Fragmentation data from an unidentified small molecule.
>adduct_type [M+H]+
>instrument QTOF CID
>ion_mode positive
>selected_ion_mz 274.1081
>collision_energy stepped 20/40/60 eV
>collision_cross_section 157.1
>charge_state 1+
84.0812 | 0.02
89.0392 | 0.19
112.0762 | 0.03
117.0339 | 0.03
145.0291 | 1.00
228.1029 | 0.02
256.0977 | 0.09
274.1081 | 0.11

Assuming [M+H]+, subtracting the adduct gives 274.1081 - 1.0073 = 273.1008 Da for the neutral.
Formula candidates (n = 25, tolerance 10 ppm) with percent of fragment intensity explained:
C7H17ClFN5O3 +1.6 ppm, 81%
C15H15NO4 +2.6 ppm, 100%
C8H12FN7O3 +8.3 ppm, 92%
Fragment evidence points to C15H15NO4; deviation +2.6 ppm, 9 rings plus double bonds.
Fragments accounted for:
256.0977 C15H14NO3+, loss of water (H2O)
145.0291 C9H5O2+, loss of C6H11NO2
117.0339 C8H5O+, loss of C7H11NO3
112.0762 C6H10NO+, loss of C9H6O3
89.0392 C7H5+, loss of C8H11NO4
Q: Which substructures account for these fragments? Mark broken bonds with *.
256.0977 *C(=O)C1CCCN(C(=O)c2coc3ccccc23)C1
145.0291 *C(=O)c1coc2ccccc12
117.0339 *c1coc2ccccc12
The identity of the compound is c1ccc2occ(C(=O)N3CCCC(C(=O)O)C3)c2c1, formula C15H15NO4.
